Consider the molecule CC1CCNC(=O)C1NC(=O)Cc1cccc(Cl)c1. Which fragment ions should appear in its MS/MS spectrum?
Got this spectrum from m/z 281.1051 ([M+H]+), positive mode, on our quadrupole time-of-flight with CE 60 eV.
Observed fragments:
m_z <- c(82.066, 84.081, 89.039, 90.047, 99.000, 111.092, 125.016)
RelativeIntensity <- c(4, 100, 19, 7, 8, 7, 57)
Collision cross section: 161.5
